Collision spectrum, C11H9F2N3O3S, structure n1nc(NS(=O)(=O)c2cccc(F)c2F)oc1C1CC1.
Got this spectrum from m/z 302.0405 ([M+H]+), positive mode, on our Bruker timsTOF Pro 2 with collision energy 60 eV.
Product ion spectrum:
74.0153 3
81.0453 13
93.0136 10
101.0199 6
113.0200 100
124.0504 3
141.0264 13
Collision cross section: 159.7
